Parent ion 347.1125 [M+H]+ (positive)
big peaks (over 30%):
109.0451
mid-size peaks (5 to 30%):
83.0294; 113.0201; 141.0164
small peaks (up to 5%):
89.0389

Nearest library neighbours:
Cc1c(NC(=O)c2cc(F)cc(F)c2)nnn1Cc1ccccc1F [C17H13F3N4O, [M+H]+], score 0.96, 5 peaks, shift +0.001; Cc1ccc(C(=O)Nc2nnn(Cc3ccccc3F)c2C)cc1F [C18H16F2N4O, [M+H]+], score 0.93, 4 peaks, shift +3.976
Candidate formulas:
C16H18ClF3N2O (-2.2 ppm), C12H19N4O6P (+2.9 ppm), C12H24Cl2N2O5 (-2.9 ppm), C17H13F3N4O (+3.1 ppm), C17H19ClN4S (+9.6 ppm); 91 CHNOPSFCl formulas within 10 ppm
Composition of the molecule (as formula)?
C17H13F3N4O
For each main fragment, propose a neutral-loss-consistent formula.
141.0164 C7H3F2O+; 113.0201 C6H3F2+; 109.0451 C7H6F+
SMILES:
n1nn(Cc2ccccc2F)c(C)c1NC(=O)c1ccc(F)cc1F
Exam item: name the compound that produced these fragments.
2,4-difluoro-N-{1-[(2-fluorophenyl)methyl]-5-methyl-1H-1,2,3-triazol-4-yl}benzamide
MS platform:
Bruker timsTOF Pro 2
Which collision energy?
60 eV
Collision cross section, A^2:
175.8
